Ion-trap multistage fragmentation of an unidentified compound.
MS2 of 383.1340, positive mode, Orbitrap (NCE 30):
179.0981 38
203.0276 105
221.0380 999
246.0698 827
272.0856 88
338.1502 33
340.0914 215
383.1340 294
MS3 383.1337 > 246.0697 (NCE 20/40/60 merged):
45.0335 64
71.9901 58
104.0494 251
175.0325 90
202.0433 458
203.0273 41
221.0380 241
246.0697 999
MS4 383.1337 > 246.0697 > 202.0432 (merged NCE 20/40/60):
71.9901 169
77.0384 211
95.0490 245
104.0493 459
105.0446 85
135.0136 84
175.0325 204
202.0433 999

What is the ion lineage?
C20H20FN4OS+ -(C8H8FN)-> C12H12N3OS+ -(C2H4O)-> C10H8N3S+
1. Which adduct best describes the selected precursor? [M+H]+
2. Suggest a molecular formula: C20H19FN4OS
3. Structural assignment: O=C(c1csc(Nc2ccccc2)n1)N1CCN(c2ccccc2F)CC1
